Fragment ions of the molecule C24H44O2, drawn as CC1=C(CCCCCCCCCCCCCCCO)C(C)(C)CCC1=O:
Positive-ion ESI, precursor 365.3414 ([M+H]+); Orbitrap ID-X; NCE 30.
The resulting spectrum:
[
[57.0696,9] <C4H9+>
[69.0695,12] <C5H9+>
[71.0852,6] <C5H11+>
[81.0696,9] <C6H9+>
[83.0852,10] <C6H11+>
[95.0852,20] <C7H11+>
[97.0645,13] <C6H9O+>
[97.1009,9] <C7H13+>
[109.1008,24] <C8H13+>
[111.0801,100] <C7H11O+>
[121.1008,7] <C9H13+>
[123.0801,16] <C8H11O+>
[123.1165,9] <C9H15+>
[137.0958,44] <C9H13O+>
[139.1115,15] <C9H15O+>
[347.3313,54] <C24H43O+>
]
